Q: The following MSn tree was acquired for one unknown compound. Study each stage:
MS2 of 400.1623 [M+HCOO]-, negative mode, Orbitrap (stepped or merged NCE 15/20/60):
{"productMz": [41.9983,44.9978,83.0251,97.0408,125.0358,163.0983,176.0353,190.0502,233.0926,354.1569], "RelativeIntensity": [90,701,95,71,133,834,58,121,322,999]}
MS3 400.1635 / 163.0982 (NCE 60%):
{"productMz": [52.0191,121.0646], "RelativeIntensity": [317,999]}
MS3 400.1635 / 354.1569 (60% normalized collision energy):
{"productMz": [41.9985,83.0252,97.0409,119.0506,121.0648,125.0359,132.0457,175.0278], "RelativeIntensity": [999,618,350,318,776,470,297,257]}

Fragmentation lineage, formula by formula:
C19H22N5O5-, minus CH2O2 gives C18H20N5O3-
Predicted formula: C18H21N5O3. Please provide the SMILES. COc1ccccc1C(=O)NCC(=O)N1CCn2c(nnc2C2CC2)C1.
